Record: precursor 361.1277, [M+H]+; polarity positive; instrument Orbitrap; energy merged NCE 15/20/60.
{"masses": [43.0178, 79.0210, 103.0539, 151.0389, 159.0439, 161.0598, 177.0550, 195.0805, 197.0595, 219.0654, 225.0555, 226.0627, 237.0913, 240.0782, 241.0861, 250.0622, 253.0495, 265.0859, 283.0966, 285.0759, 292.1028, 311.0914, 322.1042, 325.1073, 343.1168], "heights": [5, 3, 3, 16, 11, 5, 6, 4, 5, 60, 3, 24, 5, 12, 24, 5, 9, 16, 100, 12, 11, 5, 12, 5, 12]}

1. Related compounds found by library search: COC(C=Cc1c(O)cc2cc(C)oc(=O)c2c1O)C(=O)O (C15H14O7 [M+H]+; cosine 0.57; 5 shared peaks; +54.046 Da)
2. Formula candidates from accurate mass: C19H20O7 (-1.3 ppm), C15H16F4N4O2 (-1.4 ppm), C14H29ClO4S2 (+2.3 ppm); 53 CHNOPSFCl formulas within 5 ppm
3. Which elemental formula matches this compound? C19H20O7
4. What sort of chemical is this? Organoheterocyclic compounds / Benzofurans
5. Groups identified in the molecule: ester, ketone, phenol, alcohol, methoxy, benzene ring
6. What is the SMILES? c12cc(C)cc(O)c1C(=O)C1(O2)C(O)C=CC(CC(C)=O)C1C(=O)OC
